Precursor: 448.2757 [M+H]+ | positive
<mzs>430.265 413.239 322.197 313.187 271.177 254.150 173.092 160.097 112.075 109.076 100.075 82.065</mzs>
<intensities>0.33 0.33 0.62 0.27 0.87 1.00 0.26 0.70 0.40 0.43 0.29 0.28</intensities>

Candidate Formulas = C18H40F3N5S2 (+1.6 ppm), C19H37N5O7 (-2.0 ppm), C18H40F2N3O5P (+2.4 ppm), C25H35F2N3O2 (-2.9 ppm); 37 CHNOPSFCl formulas within 5 ppm
Formula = C19H37N5O7
Class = Carbohydrates and carbohydrate conjugates
Np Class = Carbohydrates; Polyols
Smiles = OC1C(OC2C(N)CC(N)C(OC3OC(CN)=CCC3N)C2O)OCC(C)(O)C1NC
Name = sisomicin
Reported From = Micromonospora inyonensis
Instrument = Orbitrap ID-X, MSn scans merged into one pseudo-MS2
Collision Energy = merged NCE 15/20/40/60
